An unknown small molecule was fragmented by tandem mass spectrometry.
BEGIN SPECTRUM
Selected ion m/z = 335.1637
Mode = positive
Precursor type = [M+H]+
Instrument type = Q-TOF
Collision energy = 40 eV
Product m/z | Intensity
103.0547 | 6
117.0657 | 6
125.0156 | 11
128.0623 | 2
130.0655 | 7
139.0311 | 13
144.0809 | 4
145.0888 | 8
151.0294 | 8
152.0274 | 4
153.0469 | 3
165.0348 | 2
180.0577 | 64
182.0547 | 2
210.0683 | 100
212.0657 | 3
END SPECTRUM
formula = C17H23ClN4O
smiles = c1ccc(C2CN(Cc3ncnn3CC(C)C)CCO2)cc1Cl
